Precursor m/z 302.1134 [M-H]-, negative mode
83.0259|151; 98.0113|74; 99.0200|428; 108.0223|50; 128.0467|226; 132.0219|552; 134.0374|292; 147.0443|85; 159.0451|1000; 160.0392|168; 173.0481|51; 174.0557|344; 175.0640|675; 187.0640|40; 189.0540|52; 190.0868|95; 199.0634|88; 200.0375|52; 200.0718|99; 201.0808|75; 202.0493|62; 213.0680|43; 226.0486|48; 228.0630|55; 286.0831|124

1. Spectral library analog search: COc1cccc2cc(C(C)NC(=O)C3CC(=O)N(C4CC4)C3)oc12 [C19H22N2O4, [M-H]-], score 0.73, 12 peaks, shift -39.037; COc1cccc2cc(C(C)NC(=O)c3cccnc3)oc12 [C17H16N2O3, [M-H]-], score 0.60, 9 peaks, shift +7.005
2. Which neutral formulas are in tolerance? C15H17N3O4 (-4.1 ppm), C18H19ClFN (+5.5 ppm), C8H14F5N7 (-7.9 ppm); 35 CHNOPSFCl formulas within 10 ppm
3. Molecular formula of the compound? C15H17N3O4
4. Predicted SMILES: COc1cccc2cc(C(C)NC(=O)C3CNC(=O)N3)oc12
5. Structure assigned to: N-[1-(7-methoxy-1-benzofuran-2-yl)ethyl]-2-oxoimidazolidine-4-carboxamide
6. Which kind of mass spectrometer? Bruker timsTOF Pro 2
7. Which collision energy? 40 eV
8. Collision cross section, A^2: 176.1
